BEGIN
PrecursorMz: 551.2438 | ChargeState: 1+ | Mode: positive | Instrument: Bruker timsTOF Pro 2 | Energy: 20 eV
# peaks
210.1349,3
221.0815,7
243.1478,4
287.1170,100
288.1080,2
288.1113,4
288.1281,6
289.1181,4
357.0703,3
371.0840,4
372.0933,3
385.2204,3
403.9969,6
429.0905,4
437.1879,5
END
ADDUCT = [2M+Na]+
NEUTRAL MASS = 264.1274
FORMULA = C14H17FN2O2
FRAGMENTS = 287.1170 C14H17FN2NaO2+
